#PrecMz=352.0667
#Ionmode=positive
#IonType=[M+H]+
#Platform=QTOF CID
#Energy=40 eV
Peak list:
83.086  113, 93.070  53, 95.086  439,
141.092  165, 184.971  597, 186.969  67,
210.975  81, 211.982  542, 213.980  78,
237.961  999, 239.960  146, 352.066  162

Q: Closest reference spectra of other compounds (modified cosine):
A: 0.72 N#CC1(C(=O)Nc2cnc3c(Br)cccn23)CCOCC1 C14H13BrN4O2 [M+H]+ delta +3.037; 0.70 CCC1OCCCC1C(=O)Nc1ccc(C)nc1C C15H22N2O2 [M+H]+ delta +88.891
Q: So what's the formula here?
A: C15H18BrN3O2
Q: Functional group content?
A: amide, pyridine, imidazole, aryl bromide
Q: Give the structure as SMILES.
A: C1CC(C(=O)Nc2cnc3c(Br)cccn23)CC(CC)O1
